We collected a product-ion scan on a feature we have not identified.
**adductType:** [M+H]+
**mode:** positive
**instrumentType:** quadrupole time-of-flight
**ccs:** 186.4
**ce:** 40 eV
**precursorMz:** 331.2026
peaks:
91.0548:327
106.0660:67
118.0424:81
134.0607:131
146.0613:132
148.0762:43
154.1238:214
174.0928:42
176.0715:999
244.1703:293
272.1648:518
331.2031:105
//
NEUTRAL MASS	330.1943
FRAGMENTS	272.1648 C17H22NO2+, 244.1703 C16H22NO+, 176.0715 C10H10NO2+, 154.1238 C9H16NO+, 146.0613 C9H8NO+, 134.0607 C8H8NO+, 118.0424 C8H6O+, 91.0548 C7H7+
DIAGNOSTIC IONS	91.0548 = benzyl/tropylium
FORMULA	C19H26N2O3
SMILES	CC(=O)NCc1ccc(C(=O)N2CCC3(CCOCC3)C2C)cc1
